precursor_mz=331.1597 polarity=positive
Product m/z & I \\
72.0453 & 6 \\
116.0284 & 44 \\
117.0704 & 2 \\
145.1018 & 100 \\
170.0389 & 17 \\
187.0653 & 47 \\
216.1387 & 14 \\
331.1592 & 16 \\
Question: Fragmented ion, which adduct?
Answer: [M+H]+
Question: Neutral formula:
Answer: C17H22N4OS
Question: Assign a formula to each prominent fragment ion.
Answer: 216.1387 C14H18NO+, 187.0653 C6H11N4OS+, 170.0389 C6H8N3OS+, 145.1018 C11H13+, 116.0284 C3H6N3S+
Question: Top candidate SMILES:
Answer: Cc1nnc(SCCC(=O)NC2CCCCc3ccccc32)[nH]1
Question: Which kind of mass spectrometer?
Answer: Bruker timsTOF Pro 2
Question: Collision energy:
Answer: 20 eV
Question: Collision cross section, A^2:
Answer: 177.1
